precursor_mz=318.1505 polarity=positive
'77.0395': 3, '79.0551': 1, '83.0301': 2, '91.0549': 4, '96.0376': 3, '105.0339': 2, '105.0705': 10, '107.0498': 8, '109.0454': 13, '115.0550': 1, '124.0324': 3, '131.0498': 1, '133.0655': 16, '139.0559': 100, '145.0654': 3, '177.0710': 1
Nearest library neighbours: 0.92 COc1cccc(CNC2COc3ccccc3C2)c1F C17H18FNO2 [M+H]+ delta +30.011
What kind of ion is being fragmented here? [M+H]+
Which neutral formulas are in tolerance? C12H26Cl2FN3O (-1.5 ppm), C18H20FNO3 (+1.6 ppm), C15H24FNO3S (-9.0 ppm), C8H24ClN7O2S (+9.9 ppm); 38 CHNOPSFCl formulas within 10 ppm
Molecular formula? C18H20FNO3
Can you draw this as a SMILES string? COc1cccc(CNC2(CO)COc3ccccc3C2)c1F
Instrument: Bruker timsTOF Pro 2
Energy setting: 40 eV
CCS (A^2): 171.0
